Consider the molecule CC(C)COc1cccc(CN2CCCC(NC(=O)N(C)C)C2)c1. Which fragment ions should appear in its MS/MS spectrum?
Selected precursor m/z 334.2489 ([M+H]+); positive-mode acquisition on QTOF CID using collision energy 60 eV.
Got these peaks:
72.045 41 C3H6NO+
77.039 449 C6H5+
79.055 242 C6H7+
91.055 87 C7H7+
93.071 42 C7H9+
105.071 33 C8H9+
107.050 999 C7H7O+
